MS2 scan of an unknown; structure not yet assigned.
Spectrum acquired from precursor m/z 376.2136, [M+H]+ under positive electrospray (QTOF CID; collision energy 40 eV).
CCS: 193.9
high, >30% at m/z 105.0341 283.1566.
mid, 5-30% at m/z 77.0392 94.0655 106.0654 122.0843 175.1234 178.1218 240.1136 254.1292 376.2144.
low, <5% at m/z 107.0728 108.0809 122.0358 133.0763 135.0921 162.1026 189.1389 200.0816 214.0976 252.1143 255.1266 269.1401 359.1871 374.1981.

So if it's [M+H]+, the molecule itself is 376.2136 - 1.0073 = 375.2063 Da.
45 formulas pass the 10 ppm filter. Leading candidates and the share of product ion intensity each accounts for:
C14H27ClFN9 +0.3 ppm, 98%
C22H25N5O +1.1 ppm, 98%
C19H26FN5O2 -1.9 ppm, 98%
C14H29N7O3S +2.8 ppm, 95%
Equal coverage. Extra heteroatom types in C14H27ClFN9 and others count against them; C22H25N5O stands (+1.1 ppm, RDBE 13).
Candidate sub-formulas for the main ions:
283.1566 C16H19N4O+, loss of C6H7N
254.1292 C15H16N3O+, loss of C7H10N2
240.1136 C14H14N3O+, loss of C8H12N2
175.1234 C11H15N2+, loss of C11H11N3O
106.0654 C7H8N+, loss of C15H18N4O
105.0341 C7H5O+, loss of C15H21N5; benzoyl
94.0655 C6H8N+, loss of C16H18N4O
Matched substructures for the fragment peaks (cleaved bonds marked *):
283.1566 *CN1CCCC(c2n[nH]cc2NC(=O)c2ccccc2)C1
254.1292 *CCCC(C*)c1n[nH]cc1NC(=O)c1ccccc1
106.0654 *Cc1ccnc(C)c1
105.0341 *C(=O)c1ccccc1
Assigned: N-(3-{1-[(2-methylpyridin-4-yl)methyl]piperidin-3-yl}-1H-pyrazol-4-yl)benzamide / C22H25N5O / Cc1cc(CN2CCCC(c3n[nH]cc3NC(=O)c3ccccc3)C2)ccn1
Other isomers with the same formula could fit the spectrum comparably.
